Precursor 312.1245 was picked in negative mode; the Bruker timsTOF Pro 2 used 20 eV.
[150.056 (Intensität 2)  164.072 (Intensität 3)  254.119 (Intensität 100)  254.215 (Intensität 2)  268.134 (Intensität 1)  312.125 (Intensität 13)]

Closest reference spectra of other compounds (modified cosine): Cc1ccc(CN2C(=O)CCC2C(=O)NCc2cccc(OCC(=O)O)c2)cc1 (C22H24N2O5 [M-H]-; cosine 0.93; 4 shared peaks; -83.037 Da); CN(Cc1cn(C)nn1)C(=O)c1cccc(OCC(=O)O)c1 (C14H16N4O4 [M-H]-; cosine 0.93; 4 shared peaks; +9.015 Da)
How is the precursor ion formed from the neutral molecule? [M-H]-
Candidate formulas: C18H19NO4 (+1.2 ppm), C19H15N5 (-3.1 ppm), C13H19F4NO3 (+5.3 ppm), C11H16FN7O3 (+6.1 ppm); 37 CHNOPSFCl formulas within 10 ppm
Q: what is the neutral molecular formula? C18H19NO4
Key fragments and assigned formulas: 254.119 C16H16NO2-
Please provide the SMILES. CN(CCc1ccccc1)C(=O)c1cccc(OCC(=O)O)c1
